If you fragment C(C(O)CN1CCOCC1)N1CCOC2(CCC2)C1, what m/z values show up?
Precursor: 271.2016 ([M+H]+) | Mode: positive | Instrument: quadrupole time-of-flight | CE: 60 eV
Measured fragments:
DOMINANT [over 30%]: [100.076]
INTERMEDIATE [5 to 30%]: [70.065 / 144.102 / 140.108 / 112.076 / 72.081]
